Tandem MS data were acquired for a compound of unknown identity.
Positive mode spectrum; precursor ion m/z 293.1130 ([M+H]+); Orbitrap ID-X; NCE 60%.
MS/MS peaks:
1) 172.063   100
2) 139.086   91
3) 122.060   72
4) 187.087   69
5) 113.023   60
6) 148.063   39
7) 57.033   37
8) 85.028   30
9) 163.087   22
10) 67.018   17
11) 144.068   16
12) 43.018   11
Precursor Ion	C14H17N2O5+
Formula	C14H16N2O5
Rdbe	8
Smiles	COc1ccc(NC(C)=O)c(NC(=O)C2CC2C(=O)O)c1
